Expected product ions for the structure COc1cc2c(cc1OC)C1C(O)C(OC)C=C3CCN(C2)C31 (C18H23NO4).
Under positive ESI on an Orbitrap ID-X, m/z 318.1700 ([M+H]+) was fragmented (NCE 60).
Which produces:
162.068: 100% C10H10O2+ | 147.044: 36% C9H7O2+ | 236.107: 10% C16H14NO+ | 165.091: 9% C10H13O2+ | 222.092: 9% C15H12NO+ | 270.113: 8% C16H16NO3+
82.065: 7% C5H8N+ | 94.065: 7% C6H8N+ | 110.060: 7% C6H8NO+ | 238.086: 6% C15H12NO2+ | 252.102: 5% C16H14NO2+ | 126.091: 5% C7H12NO+
106.065: 5% C7H8N+ | 193.087: 5% C11H13O3+ | 133.065: 5% C9H9O+ | 163.075: 4% C10H11O2+
